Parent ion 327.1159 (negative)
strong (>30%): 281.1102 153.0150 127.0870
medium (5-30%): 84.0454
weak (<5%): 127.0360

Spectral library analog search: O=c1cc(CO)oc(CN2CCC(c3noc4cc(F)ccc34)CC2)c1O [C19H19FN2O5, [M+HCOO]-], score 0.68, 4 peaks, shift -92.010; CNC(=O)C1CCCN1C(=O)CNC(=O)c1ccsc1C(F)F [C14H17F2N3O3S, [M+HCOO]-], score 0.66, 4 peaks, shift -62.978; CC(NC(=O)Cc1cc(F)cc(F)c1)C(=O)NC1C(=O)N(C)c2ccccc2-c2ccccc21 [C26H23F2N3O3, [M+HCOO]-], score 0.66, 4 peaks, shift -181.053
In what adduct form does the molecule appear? [M+HCOO]-
What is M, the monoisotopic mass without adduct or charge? 282.1180
Deduce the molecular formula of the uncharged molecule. C14H16F2N2O2
Precursor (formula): C15H17F2N2O4-
Functional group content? amide; benzene ring; pyrrolidine; aryl fluoride
Propose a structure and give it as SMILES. CC1CN(C(=O)Cc2ccc(F)c(F)c2)CC1C(N)=O
Instrument: Bruker timsTOF Pro 2
Collision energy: 20/40/60 eV combined
CCS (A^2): 172.3
